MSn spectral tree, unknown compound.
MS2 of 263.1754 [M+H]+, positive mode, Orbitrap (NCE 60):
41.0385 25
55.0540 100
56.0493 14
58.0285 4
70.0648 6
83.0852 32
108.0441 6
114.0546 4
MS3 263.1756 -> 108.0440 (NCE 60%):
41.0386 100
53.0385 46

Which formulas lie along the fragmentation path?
C15H23N2O2+ -(C9H17NO)-> C6H6NO+
MolecularFormula: C15H22N2O2. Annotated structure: CN(CC1CCCC1)C(=O)Cc1cc(C2CC2)no1.
